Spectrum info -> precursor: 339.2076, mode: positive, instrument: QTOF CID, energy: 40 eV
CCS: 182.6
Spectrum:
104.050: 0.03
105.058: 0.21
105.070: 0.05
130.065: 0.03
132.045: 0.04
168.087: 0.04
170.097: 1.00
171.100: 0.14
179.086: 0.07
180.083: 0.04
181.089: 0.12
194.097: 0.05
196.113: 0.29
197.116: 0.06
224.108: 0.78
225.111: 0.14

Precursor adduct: [M+H]+
Neutral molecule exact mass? 338.1994
Main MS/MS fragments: 224.108 C15H14NO+; 196.113 C14H14N+; 170.097 C12H12N+
Which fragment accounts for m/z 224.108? C15H14NO+
What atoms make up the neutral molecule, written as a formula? C21H26N2O2
Functional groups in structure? amide, alcohol, aniline nitrogen, benzene ring, piperidine
Output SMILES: O=C(c1cccc(NCCc2ccccc2)c1)N1CCCC(CO)C1
